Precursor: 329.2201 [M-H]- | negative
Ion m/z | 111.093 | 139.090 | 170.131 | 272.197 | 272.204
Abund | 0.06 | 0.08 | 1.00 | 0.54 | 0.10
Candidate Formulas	C15H30N4O4 (+2.0 ppm), C10H28F2N8O2 (-8.9 ppm), C13H29F3N4O2 (+9.4 ppm); 9 CHNOPSFCl formulas within 10 ppm
Formula	C15H30N4O4
Fragments	170.131 C8H16N3O-, 139.090 C7H11N2O-, 111.093 C6H11N2-
Groups	methoxy, urea, piperidine
Smiles	CNC(=O)NCC1CCCCN1C(=O)NC(CCOC)COC
Instrument	Bruker timsTOF Pro 2
Collision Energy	20 eV
Ccs	182.3
